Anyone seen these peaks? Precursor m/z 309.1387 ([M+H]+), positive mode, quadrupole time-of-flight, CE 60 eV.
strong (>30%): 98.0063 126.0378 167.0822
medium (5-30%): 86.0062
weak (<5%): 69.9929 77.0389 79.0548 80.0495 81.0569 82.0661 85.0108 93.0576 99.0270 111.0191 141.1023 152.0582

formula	C14H20N4O2S
smiles	CCC(NC(=O)Nc1cc(C(C)(C)C)on1)c1nccs1
name	3-(5-tert-butyl-1,2-oxazol-3-yl)-1-[1-(1,3-thiazol-2-yl)propyl]urea
